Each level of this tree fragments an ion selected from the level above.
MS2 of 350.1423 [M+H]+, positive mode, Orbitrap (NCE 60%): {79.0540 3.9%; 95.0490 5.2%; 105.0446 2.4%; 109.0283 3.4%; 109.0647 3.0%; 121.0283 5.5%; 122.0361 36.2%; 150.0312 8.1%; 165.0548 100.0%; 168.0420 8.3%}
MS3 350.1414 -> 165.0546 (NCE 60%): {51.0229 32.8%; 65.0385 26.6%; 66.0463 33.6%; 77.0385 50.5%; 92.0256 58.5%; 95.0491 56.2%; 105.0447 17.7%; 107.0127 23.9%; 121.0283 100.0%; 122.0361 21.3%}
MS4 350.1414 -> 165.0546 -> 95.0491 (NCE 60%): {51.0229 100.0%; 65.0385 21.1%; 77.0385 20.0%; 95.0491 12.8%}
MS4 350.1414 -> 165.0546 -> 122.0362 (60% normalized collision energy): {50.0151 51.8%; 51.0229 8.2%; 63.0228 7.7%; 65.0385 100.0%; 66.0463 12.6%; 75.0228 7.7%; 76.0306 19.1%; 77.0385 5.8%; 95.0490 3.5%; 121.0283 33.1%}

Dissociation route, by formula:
C18H24NO4S+ -(C9H15NOS)-> C9H9O3+ -(C3H2O2)-> C6H7O+
C18H24NO4S+ -(C9H15NOS)-> C9H9O3+ -(C2H3O)-> C7H6O2+
FORMULA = C18H23NO4S
SMILES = COc1cccc(C(=O)NCCC(CCO)c2cccs2)c1OC
